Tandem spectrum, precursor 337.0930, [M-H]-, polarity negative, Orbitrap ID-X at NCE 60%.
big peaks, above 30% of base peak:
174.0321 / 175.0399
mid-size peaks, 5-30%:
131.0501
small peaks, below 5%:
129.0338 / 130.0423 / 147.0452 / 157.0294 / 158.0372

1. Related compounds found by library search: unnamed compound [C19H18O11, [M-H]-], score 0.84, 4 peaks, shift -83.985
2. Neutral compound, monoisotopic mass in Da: 338.1002
3. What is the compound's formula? C16H18O8
4. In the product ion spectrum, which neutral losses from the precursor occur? C6H10O5 (an anhydrohexose) to 175.0399
5. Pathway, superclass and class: Polyketides / Naphthalenes / Naphthalenes and derivatives
6. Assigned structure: OCC1OC(Oc2ccc(O)c3cccc(O)c23)C(O)C(O)C1O
7. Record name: alpha-Hydrojuglone 4-glucoside
